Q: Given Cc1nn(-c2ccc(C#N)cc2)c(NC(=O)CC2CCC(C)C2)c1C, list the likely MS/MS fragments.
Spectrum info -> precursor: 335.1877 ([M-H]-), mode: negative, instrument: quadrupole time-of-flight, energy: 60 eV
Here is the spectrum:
> 30 %: m/z 117.0462 118.0302
5–30 %: m/z 102.0350 116.0376 165.1035
≤ 5 %: m/z 90.0369 115.0290 127.0291 195.0677 223.0615 259.0996
Collision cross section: 189.8
